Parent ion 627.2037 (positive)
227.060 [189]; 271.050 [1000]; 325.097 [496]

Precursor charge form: [2M+Na]+. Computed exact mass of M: 302.1067. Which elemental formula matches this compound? C16H15FN2O3. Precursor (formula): C32H30F2N4NaO6+. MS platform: Bruker timsTOF Pro 2. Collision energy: 60 eV. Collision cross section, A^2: 261.2.
